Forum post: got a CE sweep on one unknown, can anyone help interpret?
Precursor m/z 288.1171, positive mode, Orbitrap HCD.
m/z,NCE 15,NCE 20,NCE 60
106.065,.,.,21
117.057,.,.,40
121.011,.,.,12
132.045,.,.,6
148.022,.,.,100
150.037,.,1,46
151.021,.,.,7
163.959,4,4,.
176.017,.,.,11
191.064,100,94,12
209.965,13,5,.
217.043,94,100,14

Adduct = [M+H]+
Fragments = 217.043 C11H9N2OS+; 191.064 C10H11N2S+
Formula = C15H17N3OS
Smiles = Cc1nc(-c2ccccc2NC(=O)NC2CCC2)cs1
